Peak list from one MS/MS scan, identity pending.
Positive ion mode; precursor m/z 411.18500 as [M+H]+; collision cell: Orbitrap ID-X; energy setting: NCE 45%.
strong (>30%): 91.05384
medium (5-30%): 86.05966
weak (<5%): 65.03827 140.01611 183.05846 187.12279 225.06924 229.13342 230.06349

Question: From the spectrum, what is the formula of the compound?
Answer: C22H26N4O2S
Question: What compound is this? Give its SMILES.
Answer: Cc1nn(Cc2ccccc2)c(C)c1C1COCCN1C(=O)CCc1cncs1
